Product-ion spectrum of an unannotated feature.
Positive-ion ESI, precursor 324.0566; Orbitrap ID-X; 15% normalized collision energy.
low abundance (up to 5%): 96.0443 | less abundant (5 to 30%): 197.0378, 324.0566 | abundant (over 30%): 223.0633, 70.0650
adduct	[M+H]+
formula	C14H14ClN3O2S
smiles	O=C(Nc1ccccc1Cl)N1CCC(Oc2nccs2)C1
